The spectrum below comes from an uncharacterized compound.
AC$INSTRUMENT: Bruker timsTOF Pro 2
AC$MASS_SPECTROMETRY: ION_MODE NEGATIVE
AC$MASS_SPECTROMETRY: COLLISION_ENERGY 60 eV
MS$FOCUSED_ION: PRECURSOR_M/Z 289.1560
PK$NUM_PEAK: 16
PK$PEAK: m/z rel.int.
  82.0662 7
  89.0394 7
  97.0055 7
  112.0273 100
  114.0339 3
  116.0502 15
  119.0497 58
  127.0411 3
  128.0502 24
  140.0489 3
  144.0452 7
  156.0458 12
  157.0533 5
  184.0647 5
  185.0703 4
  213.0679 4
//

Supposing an [M-H]- ion, M works out to 289.1560 + 1.0073 = 290.1633 Da.
How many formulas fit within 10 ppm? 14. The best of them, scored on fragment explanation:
C16H22N2O3 +0.8 ppm, 98%
C10H23N6O2P +4.4 ppm, 75%
C9H19FN8O2 +6.1 ppm, 82%
Selected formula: C16H22N2O3 (error +0.8 ppm, RDBE 7).
Diagnostic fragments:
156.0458 C10H6NO-, loss of C6H15NO2
144.0452 C9H6NO-, loss of C7H15NO2
128.0502 C9H6N-, loss of C7H15NO3
119.0497 C8H7O-, loss of C8H14N2O2
116.0502 C8H6N-, loss of C8H15NO3
112.0273 C4H4N2O2-, loss of C12H17O
82.0662 C5H8N-, loss of C11H13NO3
Here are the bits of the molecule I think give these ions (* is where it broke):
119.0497 *c1ccc2c(c1)COC2
112.0273 *C(=O)NC(*)C(=O)NC
82.0662 *NC(*)CC(C)C
The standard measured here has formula C16H22N2O3 and structure CNC(=O)C(CC(C)C)NC(=O)c1ccc2c(c1)COC2.
